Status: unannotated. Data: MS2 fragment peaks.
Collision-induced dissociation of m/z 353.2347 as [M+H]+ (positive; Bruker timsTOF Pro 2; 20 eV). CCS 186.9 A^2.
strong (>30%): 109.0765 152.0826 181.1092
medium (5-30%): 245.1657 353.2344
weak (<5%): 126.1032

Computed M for [M+H]+: 353.2347 - 1.0073 = 352.2274
26 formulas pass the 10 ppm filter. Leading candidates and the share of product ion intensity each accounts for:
C18H29FN4O2 -0.1 ppm, 100%
C21H28N4O +3.2 ppm, 100%
C11H26F2N10O +4.3 ppm, 40%
C18H32N4OS -6.4 ppm, 100%
Equal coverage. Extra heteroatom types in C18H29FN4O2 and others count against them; C21H28N4O stands (+3.2 ppm, RDBE 10).
The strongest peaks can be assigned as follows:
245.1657 C15H21N2O+, loss of C6H8N2
181.1092 C8H13N4O+, loss of C13H16
152.0826 C7H10N3O+, loss of C14H19N
109.0765 C6H9N2+, loss of C15H20N2O
Which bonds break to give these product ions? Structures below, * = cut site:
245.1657 *NC(=O)N1CC2(CCCCC2)C1c1ccccc1
181.1092 *CN(*)C(=O)NC(C)c1ccn(C)n1
152.0826 *C(=O)NC(C)c1ccn(C)n1
109.0765 *C(C)c1ccn(C)n1
We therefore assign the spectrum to CC(NC(=O)N1CC2(CCCCC2)C1c1ccccc1)c1ccn(C)n1, a compound of formula C21H28N4O.
